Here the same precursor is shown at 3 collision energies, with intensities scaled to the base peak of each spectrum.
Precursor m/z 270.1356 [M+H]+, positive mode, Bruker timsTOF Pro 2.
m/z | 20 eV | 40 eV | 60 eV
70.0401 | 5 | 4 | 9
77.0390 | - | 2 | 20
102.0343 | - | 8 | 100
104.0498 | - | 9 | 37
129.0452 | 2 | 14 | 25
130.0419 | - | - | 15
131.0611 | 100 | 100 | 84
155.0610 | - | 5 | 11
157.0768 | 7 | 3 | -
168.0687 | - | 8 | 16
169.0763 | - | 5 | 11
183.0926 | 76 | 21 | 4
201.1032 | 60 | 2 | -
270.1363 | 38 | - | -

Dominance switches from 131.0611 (C8H7N2+) to 102.0343 (C7H4N+) across the collision energy range.
formula	C14H15N5O
smiles	N#Cc1ccc(N2CCC(O)(Cn3ccnn3)C2)cc1
